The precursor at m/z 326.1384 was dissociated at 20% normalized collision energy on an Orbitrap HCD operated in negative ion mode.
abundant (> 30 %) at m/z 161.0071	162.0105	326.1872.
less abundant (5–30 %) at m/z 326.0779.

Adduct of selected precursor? [M+Cl]-
Determine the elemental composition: C14H21N5O2
SMILES: CCc1onc(C)c1NC(=O)NCc1c(C)nn(C)c1C
